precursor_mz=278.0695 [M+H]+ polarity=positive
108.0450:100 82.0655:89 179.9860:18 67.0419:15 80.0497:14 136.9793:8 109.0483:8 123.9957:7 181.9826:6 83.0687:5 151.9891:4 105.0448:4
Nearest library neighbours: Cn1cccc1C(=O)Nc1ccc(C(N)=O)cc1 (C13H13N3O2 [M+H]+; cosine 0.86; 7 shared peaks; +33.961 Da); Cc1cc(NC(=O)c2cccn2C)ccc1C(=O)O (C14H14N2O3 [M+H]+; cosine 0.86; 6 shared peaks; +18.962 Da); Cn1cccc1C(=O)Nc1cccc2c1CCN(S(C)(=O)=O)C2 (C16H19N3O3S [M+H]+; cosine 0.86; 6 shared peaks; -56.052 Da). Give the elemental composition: C13H12ClN3O2. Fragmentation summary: 179.9860 C8H3ClNO2+, 108.0450 C6H6NO+, 82.0655 C5H8N+. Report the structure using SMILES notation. c1cc(C(=O)Nc2ccc(Cl)c(C(N)=O)c2)n(C)c1. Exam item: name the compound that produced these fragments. N-(3-carbamoyl-4-chlorophenyl)-1-methyl-1H-pyrrole-2-carboxamide. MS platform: Bruker timsTOF Pro 2. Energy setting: 40 eV. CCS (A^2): 164.3.
